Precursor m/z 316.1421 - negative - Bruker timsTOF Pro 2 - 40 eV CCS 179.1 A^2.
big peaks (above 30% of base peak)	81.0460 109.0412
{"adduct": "[M-H]-", "formula": "C15H19N5O3", "smiles": "c1(C)cc(C(=O)NC2CCOC2c2cnn(CC)c2)nc(O)n1"}
